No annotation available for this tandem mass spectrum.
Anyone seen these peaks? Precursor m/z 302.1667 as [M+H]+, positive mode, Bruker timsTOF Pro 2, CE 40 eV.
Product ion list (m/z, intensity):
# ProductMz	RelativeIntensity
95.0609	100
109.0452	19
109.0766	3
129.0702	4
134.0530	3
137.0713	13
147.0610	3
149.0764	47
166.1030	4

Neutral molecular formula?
C17H20FN3O
Predicted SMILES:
n1(C)cc(CCC(=O)N2CCCC2c2cccc(F)c2)cn1
